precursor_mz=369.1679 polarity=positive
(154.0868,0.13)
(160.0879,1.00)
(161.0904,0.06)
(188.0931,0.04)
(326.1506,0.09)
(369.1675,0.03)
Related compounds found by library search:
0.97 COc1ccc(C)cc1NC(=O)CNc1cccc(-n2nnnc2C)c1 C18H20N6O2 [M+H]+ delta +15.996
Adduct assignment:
[M+H]+
What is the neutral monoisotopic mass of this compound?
368.1597
Which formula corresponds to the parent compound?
C18H20N6O3
Proposed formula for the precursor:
C18H21N6O3+
Canonical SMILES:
COc1ccc(OC)c(NC(=O)CNc2cccc(-n3nnnc3C)c2)c1
Which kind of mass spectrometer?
Bruker timsTOF Pro 2
Which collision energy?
20 eV
CCS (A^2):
186.6
